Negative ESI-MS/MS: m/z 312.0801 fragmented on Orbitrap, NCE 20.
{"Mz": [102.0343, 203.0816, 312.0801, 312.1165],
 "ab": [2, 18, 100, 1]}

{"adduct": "[M-H]-", "neutral_mass": "313.0885", "candidate_formulas": "C8H14ClF2N7O2 (+2.6 ppm), C10H20ClN3O4S (+3.4 ppm), C16H15N3O2S (-3.6 ppm); 26 CHNOPSFCl formulas within 5 ppm", "formula": "C16H15N3O2S", "precursor_ion": "C16H14N3O2S-", "name": "4-(DIMETHYLAMINO)-N-[3-(THIOPHEN-2-YL)-1,2-OXAZOL-5-YL]BENZAMIDE", "smiles": "CN(C)c1ccc(C(=O)Nc2cc(-c3cccs3)no2)cc1"}
